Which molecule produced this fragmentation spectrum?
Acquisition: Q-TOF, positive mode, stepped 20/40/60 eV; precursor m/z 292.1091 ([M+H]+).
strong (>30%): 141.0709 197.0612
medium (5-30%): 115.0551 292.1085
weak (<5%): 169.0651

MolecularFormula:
C17H13N3O2
Substructures:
amide, benzene ring, pyrimidine
Structure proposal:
O=C(Nc1ncccn1)c1ccc(Oc2ccccc2)cc1
